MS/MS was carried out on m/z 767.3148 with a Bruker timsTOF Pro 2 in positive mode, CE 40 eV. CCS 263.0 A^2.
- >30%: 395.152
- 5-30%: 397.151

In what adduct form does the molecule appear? [2M+Na]+
Mass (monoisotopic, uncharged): 372.1620
Candidate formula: C19H24N4O2S
